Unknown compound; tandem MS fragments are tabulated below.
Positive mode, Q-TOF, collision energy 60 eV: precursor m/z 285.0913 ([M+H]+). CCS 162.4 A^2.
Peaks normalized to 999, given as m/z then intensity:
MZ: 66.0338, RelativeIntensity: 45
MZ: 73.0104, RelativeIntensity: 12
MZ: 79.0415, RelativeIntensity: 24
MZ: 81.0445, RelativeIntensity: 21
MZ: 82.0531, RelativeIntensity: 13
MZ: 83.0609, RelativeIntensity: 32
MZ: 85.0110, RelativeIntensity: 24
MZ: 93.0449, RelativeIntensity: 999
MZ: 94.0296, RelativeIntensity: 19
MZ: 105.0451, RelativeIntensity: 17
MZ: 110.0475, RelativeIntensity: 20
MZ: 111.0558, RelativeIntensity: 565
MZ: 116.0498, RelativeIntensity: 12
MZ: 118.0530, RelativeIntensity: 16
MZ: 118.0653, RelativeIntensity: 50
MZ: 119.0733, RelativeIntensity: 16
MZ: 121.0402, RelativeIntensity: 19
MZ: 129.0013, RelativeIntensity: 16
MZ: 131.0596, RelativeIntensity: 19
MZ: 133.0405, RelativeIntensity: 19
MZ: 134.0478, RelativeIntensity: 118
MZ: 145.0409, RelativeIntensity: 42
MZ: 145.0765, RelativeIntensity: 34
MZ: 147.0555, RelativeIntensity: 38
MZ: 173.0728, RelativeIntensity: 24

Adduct [M+H]+ -> M = 285.0913 - 1.0073 = 284.0840 Da
Candidate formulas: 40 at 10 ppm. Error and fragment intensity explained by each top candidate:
C11H14FN4O2P +0.6 ppm, 99%
C13H12N6S -1.4 ppm, 99%
C7H11F3N6O3 -1.6 ppm, 99%
C10H10F2N6O2 +2.4 ppm, 100%
C12H16N2O4S +3.3 ppm, 100%
Tie-break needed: C12H16N2O4S = C10H10F2N6O2 on fragment coverage. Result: C12H16N2O4S (+3.3 ppm, RDBE 6).
MS2 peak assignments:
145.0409 C8H5N2O+, loss of C4H12O3S
134.0478 C7H6N2O+, loss of C5H11O3S
111.0558 C5H7N2O+, loss of C7H10O3S
93.0449 C5H5N2+, loss of C7H12O4S
66.0338 C4H4N+, loss of C8H13NO4S
Cleavage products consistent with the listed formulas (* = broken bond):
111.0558 *Nc1cccnc1O*
93.0449 *Nc1cccnc1*
Everything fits O(CC)c1ncccc1NC(=O)C1CCS(=O)(=O)C1, a C12H16N2O4S molecule.
